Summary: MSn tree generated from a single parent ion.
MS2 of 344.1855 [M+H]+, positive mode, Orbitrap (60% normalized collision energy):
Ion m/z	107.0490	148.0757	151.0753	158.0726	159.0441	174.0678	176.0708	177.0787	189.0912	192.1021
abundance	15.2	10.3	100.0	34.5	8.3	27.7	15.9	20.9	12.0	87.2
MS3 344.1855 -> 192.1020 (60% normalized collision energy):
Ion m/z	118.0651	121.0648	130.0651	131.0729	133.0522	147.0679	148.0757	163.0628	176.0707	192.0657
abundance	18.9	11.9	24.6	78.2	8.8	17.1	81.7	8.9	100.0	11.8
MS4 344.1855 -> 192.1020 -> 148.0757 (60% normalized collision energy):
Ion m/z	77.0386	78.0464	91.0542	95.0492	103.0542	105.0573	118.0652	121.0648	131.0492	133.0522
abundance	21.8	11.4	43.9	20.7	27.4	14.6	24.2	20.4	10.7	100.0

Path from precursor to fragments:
C20H26NO4+ -(C9H12O2)-> C11H14NO2+ -(C2H4O)-> C9H10NO+
So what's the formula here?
C20H25NO4
Compound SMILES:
COc1ccc(CC2NCCc3cc(OC)c(OC)cc32)cc1OC
So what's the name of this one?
Tetrahydropapaverine
